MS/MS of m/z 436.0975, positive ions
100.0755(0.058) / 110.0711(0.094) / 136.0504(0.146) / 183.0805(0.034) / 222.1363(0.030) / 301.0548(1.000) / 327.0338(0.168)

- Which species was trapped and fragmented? [M+H]+
- what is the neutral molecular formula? C18H22BrN5O3
- Key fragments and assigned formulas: 327.0338 C13H16BrN2O3+; 301.0548 C12H18BrN2O2+; 136.0504 C6H6N3O+
- Report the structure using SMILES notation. c1(C)cc(OCC2CNCCO2)c(NC(=O)Nc2cnc(C)cn2)cc1Br
- Library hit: Rabusertib
- MS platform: Orbitrap ID-X
- Collision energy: NCE 20%
